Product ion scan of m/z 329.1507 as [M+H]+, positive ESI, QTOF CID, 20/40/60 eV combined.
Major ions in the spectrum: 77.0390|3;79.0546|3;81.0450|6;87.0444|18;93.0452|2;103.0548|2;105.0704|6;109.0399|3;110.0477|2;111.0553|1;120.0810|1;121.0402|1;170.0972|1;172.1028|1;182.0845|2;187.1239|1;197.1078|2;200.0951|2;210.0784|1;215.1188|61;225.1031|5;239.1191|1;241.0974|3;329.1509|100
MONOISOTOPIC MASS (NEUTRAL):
328.1423
Identify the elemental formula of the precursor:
C18H21N2O4+
Dominant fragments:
215.1188 C13H15N2O+, 105.0704 C8H9+, 87.0444 C4H7O2+
The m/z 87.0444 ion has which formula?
C4H7O2+
Loss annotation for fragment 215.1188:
C5H6O3
Any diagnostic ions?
77.0390 = phenyl
Provide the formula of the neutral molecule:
C18H20N2O4
rdbe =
10
Which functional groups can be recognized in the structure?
amide, benzene ring, pyridine
Putative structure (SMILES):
c1ccnc(Oc2cccc(C)c2C)c1NC(=O)C1COCCO1
